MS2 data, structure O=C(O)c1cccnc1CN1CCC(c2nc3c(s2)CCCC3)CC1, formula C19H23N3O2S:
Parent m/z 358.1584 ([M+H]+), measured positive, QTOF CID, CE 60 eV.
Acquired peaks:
strong (>30%): 192.085 [C11H14NS+] 96.081 [C6H10N+]
medium (5-30%): 164.053 [C9H10NS+] 178.069 [C10H12NS+] 206.101 [C12H16NS+] 140.053 [C7H10NS+] 177.061 [C10H11NS+] 166.069 [C9H12NS+]
CCS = 183.3
